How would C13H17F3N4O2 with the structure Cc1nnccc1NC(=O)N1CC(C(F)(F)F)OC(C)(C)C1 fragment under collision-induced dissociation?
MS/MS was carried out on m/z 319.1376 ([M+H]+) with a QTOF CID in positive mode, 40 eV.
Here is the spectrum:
(74.004 2)
(111.056 6)
(136.051 100)
(138.017 4)
(154.048 2)
(156.027 20)
(168.064 2)
